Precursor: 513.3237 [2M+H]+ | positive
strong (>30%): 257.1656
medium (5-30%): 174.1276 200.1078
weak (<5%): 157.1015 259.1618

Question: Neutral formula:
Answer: C16H20N2O
Question: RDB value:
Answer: 8
Question: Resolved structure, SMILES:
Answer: O=C(NCC1CC12CCc1ccccc12)NC1CC1
Question: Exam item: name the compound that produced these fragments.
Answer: 1-cyclopropyl-3-({2',3'-dihydrospiro[cyclopropane-1,1'-inden]-3-yl}methyl)urea
Question: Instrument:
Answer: Bruker timsTOF Pro 2
Question: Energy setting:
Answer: 20 eV
Question: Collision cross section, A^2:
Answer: 233.4
